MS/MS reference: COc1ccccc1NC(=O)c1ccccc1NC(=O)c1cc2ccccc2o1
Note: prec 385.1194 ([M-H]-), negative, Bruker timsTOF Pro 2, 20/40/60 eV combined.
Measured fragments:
385.1195 100 C23H17N2O4-
117.0349 49 C8H5O-
267.0779 31 C15H11N2O3-
107.0383 26 C6H5NO-
235.0510 9 C14H7N2O2-
122.0611 5 C7H8NO-
208.0639 4
134.0242 4 C7H4NO2-
252.0535 2 C14H8N2O3-
CCS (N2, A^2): 190.0
